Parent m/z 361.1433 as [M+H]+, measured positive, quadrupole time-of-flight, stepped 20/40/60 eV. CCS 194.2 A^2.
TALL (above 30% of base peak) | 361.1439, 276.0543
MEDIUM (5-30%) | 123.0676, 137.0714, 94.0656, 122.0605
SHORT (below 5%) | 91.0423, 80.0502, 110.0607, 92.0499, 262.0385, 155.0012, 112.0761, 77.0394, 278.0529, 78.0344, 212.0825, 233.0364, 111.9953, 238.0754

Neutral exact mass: 360.1353. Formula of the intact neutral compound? C18H21ClN4O2. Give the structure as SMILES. N1(C(=O)c2cnc(NCc3ccnc(OC)c3)c(Cl)c2)CCCCC1. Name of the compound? 3-chloro-N-[(2-methoxypyridin-4-yl)methyl]-5-(piperidine-1-carbonyl)pyridin-2-amine.
